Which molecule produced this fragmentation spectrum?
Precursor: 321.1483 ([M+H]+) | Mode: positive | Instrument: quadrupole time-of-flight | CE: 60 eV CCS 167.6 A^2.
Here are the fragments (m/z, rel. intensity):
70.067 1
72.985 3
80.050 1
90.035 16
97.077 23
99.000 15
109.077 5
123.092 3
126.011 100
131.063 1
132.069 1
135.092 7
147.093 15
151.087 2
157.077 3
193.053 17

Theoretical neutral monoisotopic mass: 320.1404
What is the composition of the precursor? C16H22ClN4O+
Annotate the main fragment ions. 193.053 C10H10ClN2+, 135.092 C8H11N2+, 126.011 C6H5ClN+, 123.092 C7H11N2+, 109.077 C6H9N2+, 97.077 C5H9N2+, 90.035 C6H4N+
Annotate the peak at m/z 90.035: C6H4N+
Which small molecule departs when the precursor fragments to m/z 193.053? C6H12N2O
Composition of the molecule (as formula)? C16H21ClN4O
Unsaturation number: 8
Moieties: methoxy; tertiary amine; pyridine; pyrrolidine; imidazole; aryl chloride
Which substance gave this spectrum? 3-chloro-4-{[(2S,4R)-2-(4,5-dimethyl-1H-imidazol-2-yl)-4-methoxypyrrolidin-1-yl]methyl}pyridine
Suggested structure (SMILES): C1C(OC)CN(Cc2ccncc2Cl)C1c1nc(C)c(C)[nH]1
